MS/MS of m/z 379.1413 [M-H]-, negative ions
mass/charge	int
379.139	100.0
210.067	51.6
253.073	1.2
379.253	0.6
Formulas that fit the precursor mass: C20H20N4O4 (+0.3 ppm), C13H20N10O2S (-1.5 ppm), C10H21FN10O3S (-4.5 ppm); 56 CHNOPSFCl formulas within 5 ppm. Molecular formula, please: C20H20N4O4. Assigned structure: O=C(NC1CCCCC1C(=O)O)c1c[nH]n2c(=O)cc(-c3ccccc3)nc12. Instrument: Orbitrap ID-X. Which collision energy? 20% (normalized).
